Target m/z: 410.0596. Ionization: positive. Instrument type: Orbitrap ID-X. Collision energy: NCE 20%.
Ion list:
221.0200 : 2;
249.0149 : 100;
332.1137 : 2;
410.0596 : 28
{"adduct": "[M+H]+", "formula": "C18H14F3N3OS2", "smiles": "O=C(CSc1ncnc2sc3c(c12)CCC3)Nc1cccc(C(F)(F)F)c1", "name": "2-(6,7-dihydro-5H-cyclopenta[4,5]thieno[2,3-d]pyrimidin-4-ylsulfanyl)-N-[3-(trifluoromethyl)phenyl]acetamide"}
